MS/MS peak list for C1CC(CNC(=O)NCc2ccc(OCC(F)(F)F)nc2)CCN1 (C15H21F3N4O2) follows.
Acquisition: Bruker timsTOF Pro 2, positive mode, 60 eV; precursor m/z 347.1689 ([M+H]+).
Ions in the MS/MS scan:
• 93.0581 -> 5.6
• 96.0812 -> 5.6
• 98.0969 -> 100.0
• 110.0216 -> 5.8
• 141.1029 -> 24.3
• 142.0460 -> 4.7
• 162.0533 -> 14.6
• 190.0487 -> 22.6
Ion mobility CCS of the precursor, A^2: 171.4
